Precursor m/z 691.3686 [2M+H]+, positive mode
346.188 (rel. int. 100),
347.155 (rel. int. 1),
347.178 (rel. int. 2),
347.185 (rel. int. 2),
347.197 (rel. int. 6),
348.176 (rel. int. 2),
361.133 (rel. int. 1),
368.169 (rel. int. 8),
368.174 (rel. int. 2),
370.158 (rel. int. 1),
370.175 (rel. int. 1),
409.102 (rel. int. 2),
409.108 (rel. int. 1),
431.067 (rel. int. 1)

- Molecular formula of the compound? C17H23N5O3
- What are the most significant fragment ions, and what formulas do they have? 346.188 C17H24N5O3+
- MS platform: Bruker timsTOF Pro 2
- Collision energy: 20 eV
- CCS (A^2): 260.5
